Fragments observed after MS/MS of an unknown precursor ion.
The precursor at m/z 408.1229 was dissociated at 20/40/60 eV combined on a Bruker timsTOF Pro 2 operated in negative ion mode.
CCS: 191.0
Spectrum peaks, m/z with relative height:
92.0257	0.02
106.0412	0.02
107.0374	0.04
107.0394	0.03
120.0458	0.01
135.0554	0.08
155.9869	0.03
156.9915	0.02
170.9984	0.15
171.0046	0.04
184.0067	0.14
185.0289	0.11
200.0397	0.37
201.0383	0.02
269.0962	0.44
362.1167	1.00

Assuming [M+HCOO]-, what neutral mass results? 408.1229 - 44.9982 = 363.1247 Da.
Elemental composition C17H21N3O4S (-1.6 ppm, RDBE 9), picked from 95 formulas within 10 ppm.
My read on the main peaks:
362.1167 C17H20N3O4S-, loss of formic acid from the adduct (CH2O2)
269.0962 C12H17N2O3S-, loss of C6H5NO3
200.0397 C8H10NO3S-, loss of C10H12N2O3
185.0289 C8H9O3S-, loss of C10H13N3O3
184.0067 C7H6NO3S-, loss of C11H16N2O3
135.0554 C7H7N2O-, loss of C11H15NO5S
107.0374 C6H5NO-, loss of C12H17N2O5S
Fragment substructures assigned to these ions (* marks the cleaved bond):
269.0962 *N1CCN(S(=O)(=O)c2ccc(OCC)cc2)CC1
200.0397 *N(*)S(=O)(=O)c1ccc(OCC)cc1
185.0289 *S(=O)(=O)c1ccc(OCC)cc1
Final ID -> CCOc1ccc(S(=O)(=O)N2CCN(C(=O)c3ccc[nH]3)CC2)cc1 | C17H21N3O4S
